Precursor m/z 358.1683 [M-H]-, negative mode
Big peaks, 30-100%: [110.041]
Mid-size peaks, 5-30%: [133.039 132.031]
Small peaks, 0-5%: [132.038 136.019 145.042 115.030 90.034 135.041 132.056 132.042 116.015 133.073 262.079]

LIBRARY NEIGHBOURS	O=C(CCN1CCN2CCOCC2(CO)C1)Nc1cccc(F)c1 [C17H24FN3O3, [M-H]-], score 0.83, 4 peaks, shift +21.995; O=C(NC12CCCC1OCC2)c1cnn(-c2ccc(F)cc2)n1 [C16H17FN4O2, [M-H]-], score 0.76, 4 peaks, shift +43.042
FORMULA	C18H22FN5O2
FRAGMENTS	133.039 C7H5N2O-, 115.030 C7H3N2-, 110.041 C6H5FN-
SMILES	CN1C(=O)CCC(CNC(=O)Cc2ncccc2F)C1c1cnn(C)c1
INSTRUMENT	Bruker timsTOF Pro 2
COLLISION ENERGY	60 eV
CCS	196.3
